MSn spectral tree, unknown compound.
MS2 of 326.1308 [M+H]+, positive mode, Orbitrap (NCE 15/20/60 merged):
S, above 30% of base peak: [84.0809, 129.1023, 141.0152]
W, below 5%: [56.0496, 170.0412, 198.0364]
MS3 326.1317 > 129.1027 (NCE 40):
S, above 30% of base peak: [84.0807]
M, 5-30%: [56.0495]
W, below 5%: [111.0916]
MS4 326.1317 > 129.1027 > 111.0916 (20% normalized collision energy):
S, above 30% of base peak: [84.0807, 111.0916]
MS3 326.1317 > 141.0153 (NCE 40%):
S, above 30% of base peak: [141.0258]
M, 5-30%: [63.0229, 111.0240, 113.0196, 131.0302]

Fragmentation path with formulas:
C15H18F2N3O3+ -(C9H5F2NO2)-> C6H13N2O+ -(H2O)-> C6H11N2+
C15H18F2N3O3+ -(C8H15N3O2)-> C7H3F2O+
Q: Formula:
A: C15H17F2N3O3
Q: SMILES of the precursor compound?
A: C(=O)(NCC(=O)NC1CCCCNC1=O)c1ccc(F)c(F)c1
